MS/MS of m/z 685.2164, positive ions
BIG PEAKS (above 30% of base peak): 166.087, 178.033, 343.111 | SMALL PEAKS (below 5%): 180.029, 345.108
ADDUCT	[2M+H]+
FORMULA	C18H18N2O3S
FRAGMENTS	343.111 C18H19N2O3S+, 178.033 C9H8NOS+, 166.087 C9H12NO2+
SMILES	c1cc(C(=O)N(C)C)ccc1OCc1nc(-c2ccsc2)oc1C
INSTRUMENT	Bruker timsTOF Pro 2
COLLISION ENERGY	40 eV
CCS	247.9
